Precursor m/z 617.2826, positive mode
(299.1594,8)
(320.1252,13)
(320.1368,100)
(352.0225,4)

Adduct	[2M+Na]+
Formula	C17H19N3O2
Precursor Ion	C34H38N6NaO4+
Rdbe	10
Instrument	Bruker timsTOF Pro 2
Collision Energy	20 eV
Ccs	243.0
